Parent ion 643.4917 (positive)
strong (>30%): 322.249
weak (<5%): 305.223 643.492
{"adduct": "[2M+H]+", "formula": "C18H31N3O2", "smiles": "C1CC(NC(=O)C2CCN(C(N)=O)CC2)CCC12CCCCC2", "name": "N4-{spiro[5.5]undecan-3-yl}piperidine-1,4-dicarboxamide", "instrument": "Bruker timsTOF Pro 2", "collision_energy": "20 eV", "ccs": "271.3"}
